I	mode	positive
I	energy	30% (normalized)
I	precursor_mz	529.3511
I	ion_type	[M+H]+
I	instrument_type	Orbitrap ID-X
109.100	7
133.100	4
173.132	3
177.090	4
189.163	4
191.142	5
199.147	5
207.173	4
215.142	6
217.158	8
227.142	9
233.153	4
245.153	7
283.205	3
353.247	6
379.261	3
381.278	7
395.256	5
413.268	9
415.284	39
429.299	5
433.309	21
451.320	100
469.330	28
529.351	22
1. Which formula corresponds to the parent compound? C32H48O6
2. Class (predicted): Lipids and lipid-like molecules > Prenol lipids
3. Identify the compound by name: Alisol C monoacetate
4. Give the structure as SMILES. CC(=O)OC(CC(C)C1=C2CC(O)C3C4(C)CCC(=O)C(C)(C)C4CCC3(C)C2(C)CC1=O)C1OC1(C)C
5. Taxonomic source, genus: Alisma
